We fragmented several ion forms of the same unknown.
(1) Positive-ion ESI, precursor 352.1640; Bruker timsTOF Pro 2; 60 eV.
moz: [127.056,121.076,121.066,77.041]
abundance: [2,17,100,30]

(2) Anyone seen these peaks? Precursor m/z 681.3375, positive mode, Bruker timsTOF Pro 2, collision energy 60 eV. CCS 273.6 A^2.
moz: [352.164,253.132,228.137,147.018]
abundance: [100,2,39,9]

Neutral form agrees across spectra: 329.1748 from 352.1640 as [M+Na]+, 329.1741 from 681.3375 as [2M+Na]+.
{"formula": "C18H23N3O3", "fragments": "from the [M+Na]+ precursor, 121.076 C7H9N2+; 121.066 C8H9O+", "smiles": "COc1ccc(C2CCCCCN2C(=O)Nc2cc(C)on2)cc1"}
